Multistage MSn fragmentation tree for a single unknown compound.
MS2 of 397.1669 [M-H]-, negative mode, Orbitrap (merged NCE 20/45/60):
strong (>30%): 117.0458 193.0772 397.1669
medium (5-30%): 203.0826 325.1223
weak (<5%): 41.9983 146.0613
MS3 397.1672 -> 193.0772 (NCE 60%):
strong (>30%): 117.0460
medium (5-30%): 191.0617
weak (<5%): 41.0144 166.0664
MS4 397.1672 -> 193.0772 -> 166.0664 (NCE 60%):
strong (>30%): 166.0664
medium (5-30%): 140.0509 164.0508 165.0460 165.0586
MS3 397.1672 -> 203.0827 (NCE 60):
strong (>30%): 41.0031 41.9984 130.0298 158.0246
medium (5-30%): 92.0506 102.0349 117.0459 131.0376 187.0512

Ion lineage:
C24H21N4O2- -(C11H12N2O2)-> C13H9N2- -(CHN)-> C12H8N-
C24H21N4O2- -(C13H10N2)-> C11H11N2O2-
FORMULA	C24H22N4O2
SMILES	n1(-c2ccc(C(=O)Nc3ccc(CC(=O)N(C)C)cc3)cc2)cnc2ccccc21
